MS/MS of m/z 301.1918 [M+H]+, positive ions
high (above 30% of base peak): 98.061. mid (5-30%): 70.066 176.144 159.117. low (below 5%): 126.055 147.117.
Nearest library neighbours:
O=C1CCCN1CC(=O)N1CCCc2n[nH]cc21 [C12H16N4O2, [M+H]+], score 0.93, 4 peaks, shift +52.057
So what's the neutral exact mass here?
300.1838
Proposed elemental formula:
C18H24N2O2
Deduced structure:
CC(C)c1cccc2c1CCN(C(=O)CN1CCCC1=O)C2
Compound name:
1-{2-oxo-2-[5-(propan-2-yl)-1,2,3,4-tetrahydroisoquinolin-2-yl]ethyl}pyrrolidin-2-one
Instrument:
Bruker timsTOF Pro 2
CE:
40 eV
Collision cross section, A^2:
178.7
